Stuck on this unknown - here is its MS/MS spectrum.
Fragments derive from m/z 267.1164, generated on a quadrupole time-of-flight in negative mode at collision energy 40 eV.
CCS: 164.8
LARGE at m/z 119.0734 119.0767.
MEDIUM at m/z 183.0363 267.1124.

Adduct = [M-H]-
Neutral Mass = 268.1245
Precursor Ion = C13H19N2O2S-
Fragments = 183.0363 C8H9NO2S-; 119.0734 C8H9N-
Formula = C13H20N2O2S
Rdbe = 5
Groups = aniline nitrogen; sulfonamide; benzene ring; piperidine
Smiles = Cc1ccc(NS(=O)(=O)N2CCCCC2)cc1C
